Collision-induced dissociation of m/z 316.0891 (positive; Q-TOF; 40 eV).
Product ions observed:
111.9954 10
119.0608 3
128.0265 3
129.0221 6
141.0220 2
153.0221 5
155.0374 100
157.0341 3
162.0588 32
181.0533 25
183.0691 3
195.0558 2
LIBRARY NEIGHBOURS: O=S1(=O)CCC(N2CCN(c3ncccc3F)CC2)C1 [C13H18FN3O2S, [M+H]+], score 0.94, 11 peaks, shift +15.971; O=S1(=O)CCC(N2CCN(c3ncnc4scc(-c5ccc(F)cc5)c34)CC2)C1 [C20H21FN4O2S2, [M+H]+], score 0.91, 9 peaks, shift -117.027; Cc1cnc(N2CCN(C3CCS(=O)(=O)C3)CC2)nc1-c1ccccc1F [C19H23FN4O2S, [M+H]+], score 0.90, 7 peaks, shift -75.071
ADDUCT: [M+H]+
NEUTRAL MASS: 315.0808
FORMULA: C13H18ClN3O2S
FRAGMENTS: 181.0533 C9H10ClN2+, 162.0588 C6H12NO2S+, 155.0374 C7H8ClN2+
NAME: 3-[4-(5-chloropyridin-2-yl)piperazin-1-yl]-1lambda6-thiolane-1,1-dione
SMILES: O=S1(=O)CCC(N2CCN(c3ccc(Cl)cn3)CC2)C1
